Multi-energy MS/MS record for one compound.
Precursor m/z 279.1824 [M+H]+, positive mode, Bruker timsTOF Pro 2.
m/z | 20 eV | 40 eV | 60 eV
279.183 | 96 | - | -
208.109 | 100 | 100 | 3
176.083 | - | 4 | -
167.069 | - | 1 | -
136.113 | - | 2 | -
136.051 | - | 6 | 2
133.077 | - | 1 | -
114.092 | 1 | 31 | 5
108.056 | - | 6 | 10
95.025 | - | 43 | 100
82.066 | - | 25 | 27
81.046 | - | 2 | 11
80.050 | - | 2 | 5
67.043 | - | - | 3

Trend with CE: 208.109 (C10H14N3O2+) dominant early, 95.025 (C4H3N2O+) dominant late.
Exercise: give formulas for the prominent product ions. 208.109 C10H14N3O2+, 114.092 C6H12NO+, 108.056 C5H6N3+, 95.025 C4H3N2O+, 82.066 C5H8N+
Anyone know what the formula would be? C14H22N4O2
Which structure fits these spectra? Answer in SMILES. C1CCCN1CC1CC(OC)CN1C(=O)c1cn[nH]c1
